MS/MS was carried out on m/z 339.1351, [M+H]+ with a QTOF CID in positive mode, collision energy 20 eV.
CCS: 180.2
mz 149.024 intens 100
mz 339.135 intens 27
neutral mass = 338.1267
candidate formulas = C19H24ClFS (+2.1 ppm), C19H18N2O4 (+3.4 ppm), C19H19ClN4 (-5.9 ppm); 69 CHNOPSFCl formulas within 10 ppm
formula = C19H18N2O4
smiles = CN(C(=O)c1cccc2c1OCO2)C1CCN(c2ccccc2)C1=O
name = N-methyl-N-(2-oxo-1-phenylpyrrolidin-3-yl)-1,3-dioxaindane-4-carboxamide
